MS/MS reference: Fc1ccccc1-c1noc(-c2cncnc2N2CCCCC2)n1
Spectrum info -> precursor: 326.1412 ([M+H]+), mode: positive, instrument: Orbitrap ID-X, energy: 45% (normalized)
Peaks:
- above 30% of base peak: 162.1025, 163.1103, 190.0975, 326.1411
- 5-30%: 80.0367, 84.0806, 109.0633, 121.0633, 122.0711, 134.0712, 135.0789, 146.0599
